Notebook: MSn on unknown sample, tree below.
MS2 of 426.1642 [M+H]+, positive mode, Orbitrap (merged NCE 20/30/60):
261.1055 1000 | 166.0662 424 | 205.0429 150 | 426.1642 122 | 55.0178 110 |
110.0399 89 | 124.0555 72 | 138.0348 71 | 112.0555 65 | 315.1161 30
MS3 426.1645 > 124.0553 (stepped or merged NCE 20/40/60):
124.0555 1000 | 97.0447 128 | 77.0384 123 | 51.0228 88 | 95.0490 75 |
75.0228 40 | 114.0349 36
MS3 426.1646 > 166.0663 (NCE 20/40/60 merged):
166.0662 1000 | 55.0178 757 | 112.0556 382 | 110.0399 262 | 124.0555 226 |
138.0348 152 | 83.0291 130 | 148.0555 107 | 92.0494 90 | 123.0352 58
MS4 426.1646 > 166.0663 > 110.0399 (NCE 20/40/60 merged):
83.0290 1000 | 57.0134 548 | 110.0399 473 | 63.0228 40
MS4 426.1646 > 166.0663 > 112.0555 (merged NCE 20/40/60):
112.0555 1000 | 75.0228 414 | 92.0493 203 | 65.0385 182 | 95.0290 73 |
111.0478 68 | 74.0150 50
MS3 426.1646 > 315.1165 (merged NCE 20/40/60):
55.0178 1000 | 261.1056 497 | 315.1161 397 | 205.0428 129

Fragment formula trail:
C23H25FN3O2S+ -(C16H18N2O2S)-> C7H7FN+
C23H25FN3O2S+ -(C14H16N2OS)-> C9H9FNO+ -(C3H4O)-> C6H5FN+
C23H25FN3O2S+ -(C14H16N2OS)-> C9H9FNO+ -(C3H2O)-> C6H7FN+
C23H25FN3O2S+ -(C6H6FN)-> C17H19N2O2S+
formula	C23H24FN3O2S
smiles	CCc1c(C#N)c(SCCC(=O)Nc2ccc(F)cc2)nc2c1C(=O)CC(C)(C)C2
